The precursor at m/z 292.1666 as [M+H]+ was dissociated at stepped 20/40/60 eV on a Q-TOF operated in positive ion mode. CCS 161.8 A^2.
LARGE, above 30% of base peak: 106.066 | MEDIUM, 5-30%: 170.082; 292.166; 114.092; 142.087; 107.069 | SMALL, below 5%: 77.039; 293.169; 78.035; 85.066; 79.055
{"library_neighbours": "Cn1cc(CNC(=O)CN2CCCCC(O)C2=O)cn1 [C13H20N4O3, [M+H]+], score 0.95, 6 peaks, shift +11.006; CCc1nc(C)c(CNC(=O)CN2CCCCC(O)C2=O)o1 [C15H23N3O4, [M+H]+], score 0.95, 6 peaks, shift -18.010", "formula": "C15H21N3O3", "groups": "amide, lactam, alcohol, pyridine", "smiles": "O=C(CN1CCCCC(O)C1=O)NCCc1ccncc1"}
